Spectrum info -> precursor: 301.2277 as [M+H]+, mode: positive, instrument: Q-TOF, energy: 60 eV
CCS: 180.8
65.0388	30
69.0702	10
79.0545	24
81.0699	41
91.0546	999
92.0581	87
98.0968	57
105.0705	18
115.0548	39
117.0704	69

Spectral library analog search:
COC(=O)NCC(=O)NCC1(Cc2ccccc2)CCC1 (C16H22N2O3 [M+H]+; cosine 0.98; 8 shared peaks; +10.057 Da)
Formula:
C19H28N2O
Peak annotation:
117.0704 C9H9+; 115.0548 C9H7+; 98.0968 C6H12N+; 91.0546 C7H7+; 81.0699 C6H9+; 65.0388 C5H5+
Are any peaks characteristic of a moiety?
91.0546 = benzyl/tropylium
Resolved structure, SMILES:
CC1CC(N)CCN1C(=O)C1CCC(c2ccccc2)CC1
